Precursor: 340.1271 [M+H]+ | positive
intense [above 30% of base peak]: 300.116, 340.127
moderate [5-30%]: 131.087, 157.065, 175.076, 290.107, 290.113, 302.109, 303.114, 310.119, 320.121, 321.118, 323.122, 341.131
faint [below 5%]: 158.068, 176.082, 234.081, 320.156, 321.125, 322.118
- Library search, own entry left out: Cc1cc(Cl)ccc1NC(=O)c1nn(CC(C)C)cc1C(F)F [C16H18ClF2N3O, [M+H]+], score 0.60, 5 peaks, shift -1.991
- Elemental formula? C16H16F3N3O2
- Give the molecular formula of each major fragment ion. 320.121 C16H16F2N3O2+; 302.109 C16H14F2N3O+; 300.116 C16H15FN3O2+
- Determine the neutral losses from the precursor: FH (hydrogen fluoride) to 320.121
- Double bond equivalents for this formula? 9
- Suggested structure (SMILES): Cn1ncc(NC(=O)c2cccc(C3CCOC3)c2)c1C(F)(F)F
- Instrument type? Bruker timsTOF Pro 2
- Which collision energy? 20 eV
